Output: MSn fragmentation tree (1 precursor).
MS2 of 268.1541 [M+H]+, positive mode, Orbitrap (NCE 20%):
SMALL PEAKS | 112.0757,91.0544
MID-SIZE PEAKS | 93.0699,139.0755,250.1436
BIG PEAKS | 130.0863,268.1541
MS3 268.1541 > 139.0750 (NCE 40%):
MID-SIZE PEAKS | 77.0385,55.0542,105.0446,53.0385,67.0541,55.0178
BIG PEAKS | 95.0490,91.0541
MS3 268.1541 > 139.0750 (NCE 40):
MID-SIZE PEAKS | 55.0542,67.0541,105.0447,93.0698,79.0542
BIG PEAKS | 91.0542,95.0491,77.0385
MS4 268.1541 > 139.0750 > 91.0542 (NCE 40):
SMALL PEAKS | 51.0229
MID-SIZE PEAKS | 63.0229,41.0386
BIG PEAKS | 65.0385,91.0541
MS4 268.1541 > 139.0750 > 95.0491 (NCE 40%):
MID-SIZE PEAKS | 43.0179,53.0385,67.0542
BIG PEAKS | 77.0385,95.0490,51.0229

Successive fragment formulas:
C14H22NO4+ -(C6H11NO2)-> C8H11O2+ -(CH4O2)-> C7H7+
C14H22NO4+ -(C6H11NO2)-> C8H11O2+ -(C2H4O)-> C6H7O+
Question: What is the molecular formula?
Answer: C14H21NO4
Question: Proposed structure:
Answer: O=C(O)C1CCCN(C(=O)C2CC23CCOCC3)C1
